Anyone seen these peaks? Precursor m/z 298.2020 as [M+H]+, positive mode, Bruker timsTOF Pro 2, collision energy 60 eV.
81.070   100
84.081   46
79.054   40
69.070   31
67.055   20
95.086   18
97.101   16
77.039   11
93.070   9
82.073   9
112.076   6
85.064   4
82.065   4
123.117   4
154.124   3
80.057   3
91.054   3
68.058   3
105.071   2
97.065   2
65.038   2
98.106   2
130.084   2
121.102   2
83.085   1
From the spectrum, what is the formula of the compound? C16H27NO4. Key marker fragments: 84.081 = tetrahydropyridinium (piperidine type). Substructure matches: carboxylic acid, amide, piperidine. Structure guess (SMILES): CC(C)(CC1CCOCC1)C(=O)N1CCCC(C(=O)O)C1.
